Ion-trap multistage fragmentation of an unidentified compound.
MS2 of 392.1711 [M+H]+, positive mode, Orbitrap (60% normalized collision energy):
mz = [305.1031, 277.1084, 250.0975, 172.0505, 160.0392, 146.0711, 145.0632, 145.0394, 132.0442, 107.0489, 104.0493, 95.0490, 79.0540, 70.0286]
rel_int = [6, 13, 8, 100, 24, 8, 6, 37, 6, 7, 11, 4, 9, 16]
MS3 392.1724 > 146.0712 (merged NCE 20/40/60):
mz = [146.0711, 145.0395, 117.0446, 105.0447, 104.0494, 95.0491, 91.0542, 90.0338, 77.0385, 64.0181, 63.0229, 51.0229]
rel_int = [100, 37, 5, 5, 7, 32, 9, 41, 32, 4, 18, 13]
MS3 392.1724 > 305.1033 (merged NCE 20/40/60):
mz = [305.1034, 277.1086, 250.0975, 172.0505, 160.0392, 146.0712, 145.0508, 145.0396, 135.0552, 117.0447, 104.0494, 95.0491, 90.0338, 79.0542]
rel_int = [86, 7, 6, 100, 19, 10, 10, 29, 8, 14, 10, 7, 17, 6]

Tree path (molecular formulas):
C21H22N5O3+ -(C13H14N2O3)-> C8H8N3+
C21H22N5O3+ -(C4H9NO)-> C17H13N4O2+
- Molecular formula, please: C21H21N5O3
- Structure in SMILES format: Cc1c(NC(=O)c2ccc(-n3cnnc3)cc2)cccc1C(=O)N1CCOCC1
